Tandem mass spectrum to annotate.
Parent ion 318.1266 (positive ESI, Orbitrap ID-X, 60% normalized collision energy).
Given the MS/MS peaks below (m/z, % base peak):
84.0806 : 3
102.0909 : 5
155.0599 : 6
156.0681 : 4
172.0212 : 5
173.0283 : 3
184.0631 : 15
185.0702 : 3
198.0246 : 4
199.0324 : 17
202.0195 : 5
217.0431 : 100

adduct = [M+H]+
neutral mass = 317.1198
precursor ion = C16H20N3O2S+
fragments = 217.0431 C11H9N2OS+; 202.0195 C10H6N2OS+; 199.0324 C11H7N2S+; 184.0631 C11H8N2O+; 172.0212 C10H6NS+
formula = C16H19N3O2S
rdbe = 9
groups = alcohol, urea, pyridine, pyrrolidine, thiophene
smiles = Cc1ccc(-c2ncccc2NC(=O)N2CCCC2CO)s1
